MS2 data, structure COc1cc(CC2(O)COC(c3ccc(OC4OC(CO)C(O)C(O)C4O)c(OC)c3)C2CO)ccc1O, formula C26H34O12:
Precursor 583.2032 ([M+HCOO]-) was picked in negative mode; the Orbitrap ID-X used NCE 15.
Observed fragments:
(375.1428,1.00) C20H23O7- | (179.0713,0.25) C10H11O3- | (195.0658,0.21) C10H11O4- | (179.0555,0.12) C6H11O6- | (537.1959,0.09) C26H33O12- | (345.1325,0.07) C19H21O6- | (89.0242,0.05) C3H5O3- | (161.0454,0.04) C6H9O5-
